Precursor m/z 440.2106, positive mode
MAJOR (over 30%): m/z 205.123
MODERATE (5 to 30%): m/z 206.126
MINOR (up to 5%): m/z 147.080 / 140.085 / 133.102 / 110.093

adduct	[M+H]+
formula	C22H33NO6S
precursor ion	C22H34NO6S+
rdbe	7
smiles	CCN(C(=O)C(C)OC(=O)c1cc(C(C)C)cc(C(C)C)c1O)C1CCS(=O)(=O)C1
name	1-[(1,1-dioxo-1lambda6-thiolan-3-yl)(ethyl)carbamoyl]ethyl 2-hydroxy-3,5-bis(propan-2-yl)benzoate
instrument	Bruker timsTOF Pro 2
collision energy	20/40/60 eV combined
ccs	213.1
